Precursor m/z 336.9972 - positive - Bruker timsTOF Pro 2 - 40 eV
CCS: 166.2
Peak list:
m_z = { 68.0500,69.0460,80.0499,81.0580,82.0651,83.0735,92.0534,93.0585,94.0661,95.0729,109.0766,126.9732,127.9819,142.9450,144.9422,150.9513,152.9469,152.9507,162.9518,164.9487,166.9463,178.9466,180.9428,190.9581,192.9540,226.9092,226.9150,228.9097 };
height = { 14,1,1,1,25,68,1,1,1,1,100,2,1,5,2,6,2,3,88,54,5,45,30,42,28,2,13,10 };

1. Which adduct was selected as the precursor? [M+H]+
2. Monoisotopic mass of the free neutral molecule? 335.9902
3. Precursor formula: C12H12Cl2FN2O2S+
4. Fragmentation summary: 162.9518 C6H2Cl2F+, 83.0735 C5H9N+, 82.0651 C5H8N+
5. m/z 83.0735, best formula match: C5H9N+
6. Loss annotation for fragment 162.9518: C6H10N2O2S
7. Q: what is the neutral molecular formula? C12H11Cl2FN2O2S
8. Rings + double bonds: 7
9. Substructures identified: nitrile; sulfonamide; benzene ring; piperidine; aryl fluoride; aryl chloride
10. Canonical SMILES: N#CC1CCN(S(=O)(=O)c2ccc(Cl)c(F)c2Cl)CC1
